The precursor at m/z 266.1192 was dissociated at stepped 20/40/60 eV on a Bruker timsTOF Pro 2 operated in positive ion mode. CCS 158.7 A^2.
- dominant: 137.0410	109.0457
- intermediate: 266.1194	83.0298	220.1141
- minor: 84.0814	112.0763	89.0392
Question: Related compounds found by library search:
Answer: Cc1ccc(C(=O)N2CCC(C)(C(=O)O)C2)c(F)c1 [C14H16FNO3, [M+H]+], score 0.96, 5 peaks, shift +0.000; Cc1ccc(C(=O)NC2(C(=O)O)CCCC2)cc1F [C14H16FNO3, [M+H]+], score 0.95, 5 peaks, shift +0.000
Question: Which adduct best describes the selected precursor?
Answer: [M+H]+
Question: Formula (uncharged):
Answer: C14H16FNO3
Question: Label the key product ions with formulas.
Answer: 220.1141 C13H15FNO+; 137.0410 C8H6FO+; 109.0457 C7H6F+
Question: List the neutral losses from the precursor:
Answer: CH2O2 (formic acid (or H2O + CO)) to 220.1141
Question: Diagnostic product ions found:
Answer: 109.0457 = fluorobenzyl
Question: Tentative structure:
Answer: Cc1ccc(C(=O)N2CCC(C)(C(=O)O)C2)cc1F
